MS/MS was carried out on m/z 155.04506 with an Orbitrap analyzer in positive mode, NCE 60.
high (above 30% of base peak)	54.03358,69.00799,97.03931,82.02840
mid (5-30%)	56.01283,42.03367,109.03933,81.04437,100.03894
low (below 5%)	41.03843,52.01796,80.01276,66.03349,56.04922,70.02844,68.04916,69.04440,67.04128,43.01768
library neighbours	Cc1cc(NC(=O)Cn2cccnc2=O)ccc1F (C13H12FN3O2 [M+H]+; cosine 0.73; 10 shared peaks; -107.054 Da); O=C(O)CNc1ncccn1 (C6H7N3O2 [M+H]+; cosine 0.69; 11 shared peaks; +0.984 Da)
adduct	[M+H]+
formula	C6H6N2O3
groups	carboxylic acid; pyrimidine
smiles	O=C(O)Cn1cccnc1=O
